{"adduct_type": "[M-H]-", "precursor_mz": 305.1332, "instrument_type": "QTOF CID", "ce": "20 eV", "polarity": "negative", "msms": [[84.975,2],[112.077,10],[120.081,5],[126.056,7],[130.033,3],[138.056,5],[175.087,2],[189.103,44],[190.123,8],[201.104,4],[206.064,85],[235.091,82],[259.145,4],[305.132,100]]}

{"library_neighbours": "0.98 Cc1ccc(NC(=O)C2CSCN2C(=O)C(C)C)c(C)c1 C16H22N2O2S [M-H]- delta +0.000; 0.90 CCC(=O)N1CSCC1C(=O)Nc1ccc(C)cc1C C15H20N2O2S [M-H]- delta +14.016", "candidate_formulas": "C16H22N2O2S (+0.9 ppm), C24H18 (-1.2 ppm), C11H22F4N2OS (+5.2 ppm), C8H21ClF2N6O2 (+7.2 ppm), C10H22ClF3N4O (-9.6 ppm); 33 CHNOPSFCl formulas within 10 ppm", "formula": "C16H22N2O2S", "smiles": "Cc1cccc(NC(=O)C2CSCN2C(=O)C(C)C)c1C", "name": "N-(2,3-dimethylphenyl)-3-(2-methylpropanoyl)-1,3-thiazolidine-4-carboxamide"}
